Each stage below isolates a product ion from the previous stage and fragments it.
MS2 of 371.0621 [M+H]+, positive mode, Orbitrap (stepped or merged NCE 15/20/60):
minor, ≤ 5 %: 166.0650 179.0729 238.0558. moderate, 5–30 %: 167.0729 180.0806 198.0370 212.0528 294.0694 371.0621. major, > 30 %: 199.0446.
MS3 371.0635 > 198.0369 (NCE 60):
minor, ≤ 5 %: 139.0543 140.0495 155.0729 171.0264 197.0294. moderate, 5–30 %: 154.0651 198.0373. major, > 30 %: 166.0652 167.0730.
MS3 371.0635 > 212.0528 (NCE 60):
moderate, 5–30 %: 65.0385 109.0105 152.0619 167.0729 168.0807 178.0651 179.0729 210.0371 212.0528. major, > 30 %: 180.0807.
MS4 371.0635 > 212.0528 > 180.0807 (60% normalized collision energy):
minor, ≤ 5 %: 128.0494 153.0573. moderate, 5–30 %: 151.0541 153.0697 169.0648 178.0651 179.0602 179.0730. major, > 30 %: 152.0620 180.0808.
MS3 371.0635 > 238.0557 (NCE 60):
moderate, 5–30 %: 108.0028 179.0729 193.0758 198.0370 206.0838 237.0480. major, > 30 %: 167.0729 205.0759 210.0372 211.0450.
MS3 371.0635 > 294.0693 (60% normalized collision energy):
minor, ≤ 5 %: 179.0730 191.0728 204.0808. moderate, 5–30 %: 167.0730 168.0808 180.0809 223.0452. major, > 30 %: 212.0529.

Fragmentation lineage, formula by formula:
C17H15N4O2S2+ -(C5H7N3O2S)-> C12H8NS+
C17H15N4O2S2+ -(C4H5N3O2S)-> C13H10NS+ -(S)-> C13H10N+
C17H15N4O2S2+ -(CH3NOS)-> C16H12N3OS+
{"formula": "C17H14N4O2S2", "smiles": "c1ccc2c(c1)N(Cc1nnc(SCC(N)=O)o1)c1ccccc1S2"}
